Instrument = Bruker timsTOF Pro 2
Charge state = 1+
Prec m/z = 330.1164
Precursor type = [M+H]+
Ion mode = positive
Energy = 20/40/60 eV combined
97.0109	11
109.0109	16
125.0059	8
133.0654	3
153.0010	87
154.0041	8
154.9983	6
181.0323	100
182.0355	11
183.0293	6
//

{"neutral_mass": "329.1086", "formula": "C18H19NO3S", "rdbe": "10", "groups": "amide; alcohol; benzene ring", "smiles": "c1ccc2c(c1)CC(O)C2NC(=O)c1ccccc1S(=O)CC", "name": "2-(ethanesulfinyl)-N-[(1R,2S)-2-hydroxy-2,3-dihydro-1H-inden-1-yl]benzamide"}
